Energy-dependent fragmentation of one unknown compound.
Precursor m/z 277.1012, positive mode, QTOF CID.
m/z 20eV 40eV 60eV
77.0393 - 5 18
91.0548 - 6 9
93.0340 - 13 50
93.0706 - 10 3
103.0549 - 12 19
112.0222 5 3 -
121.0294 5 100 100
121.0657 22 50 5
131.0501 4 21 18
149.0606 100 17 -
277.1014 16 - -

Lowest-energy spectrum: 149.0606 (C9H9O2+) on top. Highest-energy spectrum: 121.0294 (C7H5O2+) on top.
Adduct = [M+H]+
Fragments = 149.0606 C9H9O2+; 131.0501 C9H7O+; 121.0657 C8H9O+; 121.0294 C7H5O2+; 103.0549 C8H7+; 93.0340 C6H5O+; 77.0393 C6H5+
Formula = C14H16N2O2S
Smiles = CCOc1ccccc1C(=O)NCc1csc(C)n1
